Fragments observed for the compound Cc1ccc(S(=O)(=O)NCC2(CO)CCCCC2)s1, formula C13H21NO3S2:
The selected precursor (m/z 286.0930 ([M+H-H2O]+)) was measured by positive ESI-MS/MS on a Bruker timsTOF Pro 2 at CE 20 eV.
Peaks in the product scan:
+++, >30%: 109.1010, 160.9728, 189.9996, 286.0930. ++, 5-30%: 124.1119, 125.1207, 162.9681, 191.9954.
Collision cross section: 158.7
